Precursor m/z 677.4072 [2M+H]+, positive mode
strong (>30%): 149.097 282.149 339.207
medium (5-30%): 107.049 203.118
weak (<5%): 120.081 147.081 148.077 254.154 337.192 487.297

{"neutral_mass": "338.1994", "formula": "C21H26N2O2", "fragments": "339.207 C21H27N2O2+; 282.149 C18H20NO2+; 203.118 C12H15N2O+; 149.097 C10H13O+; 107.049 C7H7O+", "diagnostic_ions": "107.049 = hydroxybenzyl", "smiles": "c1cc(OCCC)ccc1CNc1cc(C(=O)NC2CC2)ccc1C", "name": "N-cyclopropyl-4-methyl-3-{[(4-propoxyphenyl)methyl]amino}benzamide", "instrument": "Bruker timsTOF Pro 2", "collision_energy": "stepped 20/40/60 eV", "ccs": "267.5"}
